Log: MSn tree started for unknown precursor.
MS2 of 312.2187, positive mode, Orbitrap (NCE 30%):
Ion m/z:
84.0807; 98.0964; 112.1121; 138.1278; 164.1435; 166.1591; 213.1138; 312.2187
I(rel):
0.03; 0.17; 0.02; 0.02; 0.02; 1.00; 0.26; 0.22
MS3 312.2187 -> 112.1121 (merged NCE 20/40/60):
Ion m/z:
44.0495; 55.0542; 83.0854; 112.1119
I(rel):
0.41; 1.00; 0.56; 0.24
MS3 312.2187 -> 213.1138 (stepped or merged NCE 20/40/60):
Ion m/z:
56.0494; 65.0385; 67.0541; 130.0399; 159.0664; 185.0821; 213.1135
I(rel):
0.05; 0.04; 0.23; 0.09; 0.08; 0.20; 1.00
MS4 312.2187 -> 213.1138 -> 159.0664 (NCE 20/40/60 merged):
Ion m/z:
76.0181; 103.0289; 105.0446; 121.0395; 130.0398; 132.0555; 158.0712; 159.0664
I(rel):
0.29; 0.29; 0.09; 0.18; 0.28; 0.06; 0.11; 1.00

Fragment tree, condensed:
C18H26N5+ -(C11H12N4)-> C7H14N+
C18H26N5+ -(C6H13N)-> C12H13N4+ -(C4H6)-> C8H7N4+
Adduct	[M+H]+
Formula	C18H25N5
Smiles	c1cc2c(NC3CCN(CC4CCCC4)CC3)ncnc2cn1
